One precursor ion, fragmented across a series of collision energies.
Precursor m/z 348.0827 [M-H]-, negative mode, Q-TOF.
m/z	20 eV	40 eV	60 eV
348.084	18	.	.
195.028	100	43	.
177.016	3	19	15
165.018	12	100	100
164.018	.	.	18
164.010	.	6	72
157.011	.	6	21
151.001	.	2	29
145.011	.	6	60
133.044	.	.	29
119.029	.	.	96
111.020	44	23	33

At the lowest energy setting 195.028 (C10H8FOS-) is the base peak; at the highest, 165.018 (C9H6FS-) is.
{"formula": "C16H16FN3O3S", "smiles": "o1nc(C)nc1C(C)NC(=O)c1sc2cccc(F)c2c1COC", "name": "4-fluoro-3-(methoxymethyl)-N-[1-(3-methyl-1,2,4-oxadiazol-5-yl)ethyl]-1-benzothiophene-2-carboxamide"}
